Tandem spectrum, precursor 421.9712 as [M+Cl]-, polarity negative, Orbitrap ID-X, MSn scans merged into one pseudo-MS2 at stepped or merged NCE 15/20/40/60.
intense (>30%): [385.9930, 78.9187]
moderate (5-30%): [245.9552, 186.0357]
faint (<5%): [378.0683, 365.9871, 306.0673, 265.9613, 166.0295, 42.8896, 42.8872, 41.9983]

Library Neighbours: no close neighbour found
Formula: C17H11BrFN3O2
Precursor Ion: C17H11BrClFN3O2-
Fragments: 385.9930 C17H10BrFN3O2-, 245.9552 C11H5BrNO-, 186.0357 C11H5FNO-, 78.9187 Br-
Diagnostic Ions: 78.9187 = bromide; 41.9983 = cyanate
Rdbe: 13
Class: Carbonyl compounds
Smiles: O=C(Nc1cccnc1)c1cc(C(=O)c2c(F)cccc2Br)c[nH]1
Name: ERK5-IN-2
